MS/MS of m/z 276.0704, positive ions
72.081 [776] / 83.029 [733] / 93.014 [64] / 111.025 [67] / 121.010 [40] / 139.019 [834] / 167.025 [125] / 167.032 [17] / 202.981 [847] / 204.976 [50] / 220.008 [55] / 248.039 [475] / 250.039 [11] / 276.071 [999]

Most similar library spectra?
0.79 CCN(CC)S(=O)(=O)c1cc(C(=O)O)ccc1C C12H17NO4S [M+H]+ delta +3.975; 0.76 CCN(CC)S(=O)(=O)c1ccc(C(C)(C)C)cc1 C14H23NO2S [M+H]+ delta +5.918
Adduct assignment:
[M+H]+
Which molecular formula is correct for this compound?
C11H14FNO4S
Name:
5-(diethylsulfamoyl)-2-fluorobenzoic acid
Any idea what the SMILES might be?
CCN(CC)S(=O)(=O)c1ccc(F)c(C(=O)O)c1
MS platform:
Bruker timsTOF Pro 2
CE:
20/40/60 eV combined
CCS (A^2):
155.5
